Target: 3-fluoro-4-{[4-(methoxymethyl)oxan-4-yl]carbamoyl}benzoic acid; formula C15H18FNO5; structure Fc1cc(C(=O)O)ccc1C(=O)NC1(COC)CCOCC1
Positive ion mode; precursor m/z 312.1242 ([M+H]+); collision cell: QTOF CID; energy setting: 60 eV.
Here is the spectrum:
MZ = 167.014,83.028,67.054,77.038,79.055,97.045,97.063,139.021
Rel. Int. = 100.0,82.1,25.2,16.3,14.0,8.8,6.7,6.7
CCS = 167.8
